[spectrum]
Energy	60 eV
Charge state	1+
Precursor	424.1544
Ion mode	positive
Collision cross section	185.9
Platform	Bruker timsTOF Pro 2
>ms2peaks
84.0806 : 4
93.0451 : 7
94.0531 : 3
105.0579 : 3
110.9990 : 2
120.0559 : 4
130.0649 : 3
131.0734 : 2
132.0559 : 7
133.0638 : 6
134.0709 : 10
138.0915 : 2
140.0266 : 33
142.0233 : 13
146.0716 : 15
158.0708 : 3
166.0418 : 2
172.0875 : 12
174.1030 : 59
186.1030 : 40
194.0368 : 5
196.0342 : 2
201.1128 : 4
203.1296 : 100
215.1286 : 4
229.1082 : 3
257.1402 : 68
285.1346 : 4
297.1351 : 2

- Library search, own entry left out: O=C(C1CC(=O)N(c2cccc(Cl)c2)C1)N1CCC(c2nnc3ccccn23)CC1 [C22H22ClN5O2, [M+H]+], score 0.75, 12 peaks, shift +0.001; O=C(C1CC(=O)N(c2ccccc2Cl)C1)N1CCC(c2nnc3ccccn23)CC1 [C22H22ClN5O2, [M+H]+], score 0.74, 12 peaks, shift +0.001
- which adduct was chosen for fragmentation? [M+H]+
- Formula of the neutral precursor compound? C22H22ClN5O2
- Putative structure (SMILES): O=C(C1CC(=O)N(c2cccc(Cl)c2)C1)N1CCCC(c2nnc3ccccn23)C1
